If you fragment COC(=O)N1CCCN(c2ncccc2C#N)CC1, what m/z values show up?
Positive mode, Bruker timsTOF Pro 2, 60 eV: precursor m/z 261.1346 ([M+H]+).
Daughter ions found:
78.035(508) (C5H4N+)
103.030(1000) (C6H3N2+)
105.046(657) (C6H5N2+)
119.061(255) (C7H7N2+)
120.056(286) (C6H6N3+)
132.057(485) (C7H6N3+)
144.056(191) (C8H6N3+)
146.072(355) (C8H8N3+)
